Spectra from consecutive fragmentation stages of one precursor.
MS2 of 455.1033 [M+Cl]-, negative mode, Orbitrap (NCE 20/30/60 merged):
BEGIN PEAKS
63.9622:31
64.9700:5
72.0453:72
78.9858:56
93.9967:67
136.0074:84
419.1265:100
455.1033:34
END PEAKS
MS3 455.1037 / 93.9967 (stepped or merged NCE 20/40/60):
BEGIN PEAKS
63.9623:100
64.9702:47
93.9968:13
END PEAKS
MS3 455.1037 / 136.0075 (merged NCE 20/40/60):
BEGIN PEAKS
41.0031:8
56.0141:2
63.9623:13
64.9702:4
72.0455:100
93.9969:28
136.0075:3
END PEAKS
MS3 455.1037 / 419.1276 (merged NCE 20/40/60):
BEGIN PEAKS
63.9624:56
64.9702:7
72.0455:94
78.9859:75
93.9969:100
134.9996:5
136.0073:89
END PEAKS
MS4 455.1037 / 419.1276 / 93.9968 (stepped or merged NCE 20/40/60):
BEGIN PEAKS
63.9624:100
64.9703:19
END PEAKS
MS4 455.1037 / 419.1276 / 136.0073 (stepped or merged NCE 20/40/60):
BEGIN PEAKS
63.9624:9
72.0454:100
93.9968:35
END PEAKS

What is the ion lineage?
C18H23ClF3N2O4S-, minus C17H19ClF3NO2 gives CH4NO2S-
C18H23ClF3N2O4S-, minus C15H17ClF3NO gives C3H6NO3S-
C18H23ClF3N2O4S-, minus ClH gives C18H22F3N2O4S-, minus C17H18F3NO2 gives CH4NO2S-
C18H23ClF3N2O4S-, minus ClH gives C18H22F3N2O4S-, minus C15H16F3NO gives C3H6NO3S-
{"formula": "C18H23F3N2O4S", "smiles": "C(F)(F)(F)c1ccc(CCC(=O)N2CCC(S(=O)(=O)CC(=O)NC)CC2)cc1"}
